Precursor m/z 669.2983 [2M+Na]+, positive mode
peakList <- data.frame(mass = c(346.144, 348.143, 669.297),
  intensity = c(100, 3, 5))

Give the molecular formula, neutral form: C17H25NO3S. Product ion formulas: 346.144 C17H25NNaO3S+. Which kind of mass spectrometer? Bruker timsTOF Pro 2. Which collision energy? 20 eV. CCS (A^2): 274.1.
